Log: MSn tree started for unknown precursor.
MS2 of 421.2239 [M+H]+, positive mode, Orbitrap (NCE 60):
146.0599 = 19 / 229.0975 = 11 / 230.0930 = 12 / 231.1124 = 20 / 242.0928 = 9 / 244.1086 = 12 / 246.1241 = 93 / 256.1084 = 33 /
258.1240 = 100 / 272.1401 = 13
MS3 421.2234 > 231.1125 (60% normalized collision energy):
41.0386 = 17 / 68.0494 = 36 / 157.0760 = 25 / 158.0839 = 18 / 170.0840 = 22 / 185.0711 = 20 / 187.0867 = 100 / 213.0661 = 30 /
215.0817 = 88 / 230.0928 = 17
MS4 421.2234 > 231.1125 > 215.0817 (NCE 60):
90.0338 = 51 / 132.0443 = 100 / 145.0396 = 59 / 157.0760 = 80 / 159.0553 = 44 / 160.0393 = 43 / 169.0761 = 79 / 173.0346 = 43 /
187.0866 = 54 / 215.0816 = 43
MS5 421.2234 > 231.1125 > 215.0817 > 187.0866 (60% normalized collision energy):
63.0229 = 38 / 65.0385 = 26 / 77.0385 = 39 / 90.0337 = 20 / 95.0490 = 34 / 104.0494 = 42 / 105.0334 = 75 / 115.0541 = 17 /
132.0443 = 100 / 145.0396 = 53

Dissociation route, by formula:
C24H29N4O3+ -(C11H14N2O)-> C13H15N2O2+ -(CH4)-> C12H11N2O2+ -(CO)-> C11H11N2O+
FORMULA	C24H28N4O3
CLASS	Piperazines
SMILES	COc1cc2nc(C3CC3)nc(N3CCN(c4ccccc4OC)CC3)c2cc1OC
